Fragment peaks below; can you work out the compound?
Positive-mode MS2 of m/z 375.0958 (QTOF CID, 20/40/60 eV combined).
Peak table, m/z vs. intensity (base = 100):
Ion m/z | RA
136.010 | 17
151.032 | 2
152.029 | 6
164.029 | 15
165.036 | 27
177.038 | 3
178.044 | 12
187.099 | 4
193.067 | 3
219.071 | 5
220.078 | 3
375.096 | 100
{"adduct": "[M+H]+", "neutral_mass": "374.0871", "precursor_ion": "C17H19N4O2S2+", "fragments": "178.044 C8H8N3S+; 164.029 C7H6N3S+; 136.010 C6H4N2S+", "formula": "C17H18N4O2S2", "smiles": "Cc1cccc(S(=O)(=O)N2CCN(c3ncnc4ccsc34)CC2)c1"}
